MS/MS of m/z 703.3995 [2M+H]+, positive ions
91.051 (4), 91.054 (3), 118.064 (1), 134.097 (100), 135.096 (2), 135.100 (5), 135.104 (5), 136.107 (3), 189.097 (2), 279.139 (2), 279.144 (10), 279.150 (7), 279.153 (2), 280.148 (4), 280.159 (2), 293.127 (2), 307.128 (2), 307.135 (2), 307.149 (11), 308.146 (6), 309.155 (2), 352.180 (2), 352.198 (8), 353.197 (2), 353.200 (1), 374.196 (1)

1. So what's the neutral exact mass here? 351.1947
2. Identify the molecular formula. C21H25N3O2
3. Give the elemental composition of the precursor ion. C42H51N6O4+
4. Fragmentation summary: 279.150 C18H19N2O+, 134.097 C9H12N+, 91.054 C7H7+
5. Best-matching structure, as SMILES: CN(C)C(C(=O)NC1CCN(Cc2ccccc2)C1=O)c1ccccc1
6. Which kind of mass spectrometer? Bruker timsTOF Pro 2
7. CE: 60 eV
8. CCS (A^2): 259.7
